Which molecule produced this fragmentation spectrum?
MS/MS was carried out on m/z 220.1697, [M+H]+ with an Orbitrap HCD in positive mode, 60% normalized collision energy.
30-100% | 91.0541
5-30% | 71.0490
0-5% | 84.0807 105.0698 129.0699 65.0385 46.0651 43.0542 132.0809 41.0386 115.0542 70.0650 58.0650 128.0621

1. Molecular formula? C14H21NO
2. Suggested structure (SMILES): CCNC(Cc1ccccc1)C1CCCO1
3. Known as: Zylofuramine
